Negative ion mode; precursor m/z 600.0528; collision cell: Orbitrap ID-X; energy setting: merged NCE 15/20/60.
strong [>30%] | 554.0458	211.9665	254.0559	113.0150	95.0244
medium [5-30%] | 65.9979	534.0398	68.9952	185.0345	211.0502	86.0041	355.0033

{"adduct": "[M+HCOO]-", "formula": "C22H17Cl2F6N3O3", "smiles": "Cc1cc(C2=NOC(c3cc(Cl)cc(Cl)c3)(C(F)(F)F)C2)ccc1C(=O)NCC(=O)NCC(F)(F)F", "name": "Fluralaner"}
